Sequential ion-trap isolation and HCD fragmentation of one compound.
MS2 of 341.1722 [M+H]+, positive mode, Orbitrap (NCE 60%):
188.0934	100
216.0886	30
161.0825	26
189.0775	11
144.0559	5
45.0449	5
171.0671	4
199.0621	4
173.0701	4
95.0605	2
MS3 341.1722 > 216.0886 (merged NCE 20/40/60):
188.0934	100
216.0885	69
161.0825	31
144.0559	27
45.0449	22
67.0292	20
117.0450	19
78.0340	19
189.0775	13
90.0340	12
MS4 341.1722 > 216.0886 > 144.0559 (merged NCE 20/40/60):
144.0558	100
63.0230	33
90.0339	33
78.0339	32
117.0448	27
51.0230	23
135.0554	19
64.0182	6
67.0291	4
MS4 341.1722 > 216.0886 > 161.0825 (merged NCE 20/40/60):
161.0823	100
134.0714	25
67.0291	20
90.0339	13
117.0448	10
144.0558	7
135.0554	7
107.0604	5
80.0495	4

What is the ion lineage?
C17H21N6O2+ -(C7H11NO)-> C10H10N5O+ -(C2H4N2O)-> C8H6N3+
C17H21N6O2+ -(C7H11NO)-> C10H10N5O+ -(C2HNO)-> C8H9N4+
Question: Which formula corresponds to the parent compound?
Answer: C17H20N6O2
Question: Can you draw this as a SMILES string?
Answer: Cc1cc(Nc2cc(N)ncn2)c(=O)n2c1C(=O)NC21CCCCC1
Question: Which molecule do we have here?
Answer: Tomivosertib
